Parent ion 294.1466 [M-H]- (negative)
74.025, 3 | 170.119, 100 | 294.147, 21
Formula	C14H21N3O4
Smiles	CC1CCCC(OCC(=O)Nc2ccn(CC(=O)O)n2)C1
Instrument	Bruker timsTOF Pro 2
Collision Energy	20 eV
Ccs	176.4
